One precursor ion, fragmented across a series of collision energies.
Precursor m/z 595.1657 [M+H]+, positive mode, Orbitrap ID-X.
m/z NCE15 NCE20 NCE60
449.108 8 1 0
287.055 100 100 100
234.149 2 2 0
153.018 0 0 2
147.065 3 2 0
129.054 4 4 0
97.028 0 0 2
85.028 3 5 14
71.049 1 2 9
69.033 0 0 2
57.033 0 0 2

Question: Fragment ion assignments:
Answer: 287.055 C15H11O6+; 85.028 C4H5O2+
Question: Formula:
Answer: C27H30O15
Question: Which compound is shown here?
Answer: Kaempferol-3-glucorhamnoside
Question: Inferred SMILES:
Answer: C1(CO)OC(Oc2c(-c3ccc(O)cc3)oc3cc(O)cc(O)c3c2=O)C(OC2OC(C)C(O)C(O)C2O)C(O)C1O
